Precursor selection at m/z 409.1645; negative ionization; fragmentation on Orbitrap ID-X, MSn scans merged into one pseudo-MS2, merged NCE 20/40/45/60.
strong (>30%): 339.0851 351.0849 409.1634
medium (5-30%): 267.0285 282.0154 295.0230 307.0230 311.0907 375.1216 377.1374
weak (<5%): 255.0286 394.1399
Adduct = [M-H]-
Neutral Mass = 410.1729
Formula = C24H26O6
Fragments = 394.1399 C23H22O6-, 377.1374 C23H21O5-, 375.1216 C23H19O5-, 339.0851 C19H15O6-, 311.0907 C18H15O5-, 267.0285 C15H7O5-, 255.0286 C14H7O5-
Smiles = COc1c(O)cc2c(=O)c3c(O)cc(O)c(CC=C(C)C)c3oc2c1CC=C(C)C
Name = Cratoxyarborenone E
